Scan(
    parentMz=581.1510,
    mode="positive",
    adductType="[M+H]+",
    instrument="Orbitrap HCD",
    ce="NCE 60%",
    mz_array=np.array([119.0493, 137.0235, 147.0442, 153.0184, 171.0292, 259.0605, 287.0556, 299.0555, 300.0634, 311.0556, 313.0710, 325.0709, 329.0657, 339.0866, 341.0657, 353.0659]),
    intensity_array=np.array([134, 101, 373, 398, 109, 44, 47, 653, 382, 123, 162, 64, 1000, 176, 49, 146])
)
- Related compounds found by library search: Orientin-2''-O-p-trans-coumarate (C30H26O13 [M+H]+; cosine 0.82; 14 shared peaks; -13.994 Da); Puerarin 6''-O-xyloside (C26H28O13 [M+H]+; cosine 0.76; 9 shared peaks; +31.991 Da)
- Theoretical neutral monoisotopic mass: 580.1428
- Formulas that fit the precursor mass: C26H31Cl2F4N2O2P (+0.2 ppm), C26H30FN2O8PS (-1.3 ppm), C26H28O15 (+1.6 ppm), C19H30F6O11S (+4.2 ppm), C15H29F5N6O8S2 (+5.0 ppm); 432 CHNOPSFCl formulas within 5 ppm
- what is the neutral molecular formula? C26H28O15
- What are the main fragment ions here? 353.0659 C19H13O7+; 329.0657 C17H13O7+; 313.0710 C17H13O6+; 311.0556 C17H11O6+; 300.0634 C16H12O6+; 299.0555 C16H11O6+; 153.0184 C7H5O4+; 147.0442 C9H7O2+
- Degrees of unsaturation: 13
- Compound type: Phenylpropanoids and polyketides > Flavonoids > Flavonoid glycosides
- Can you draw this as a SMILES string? O=c1cc(-c2ccc(O)c(O)c2)oc2c(C3OC(CO)C(O)C(O)C3OC3OCC(O)C(O)C3O)c(O)cc(O)c12
- Name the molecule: 2''-O-beta-D-Xylopyranosylorientin
